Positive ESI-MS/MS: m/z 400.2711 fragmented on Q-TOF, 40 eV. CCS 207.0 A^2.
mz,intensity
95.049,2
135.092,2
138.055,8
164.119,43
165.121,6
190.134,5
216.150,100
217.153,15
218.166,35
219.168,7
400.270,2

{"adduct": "[M+H]+", "formula": "C22H33N5O2", "smiles": "CCN(C(=O)c1oc(CN)cc1C)C1CCN(c2cc(C)nc(C(C)C)n2)CC1"}
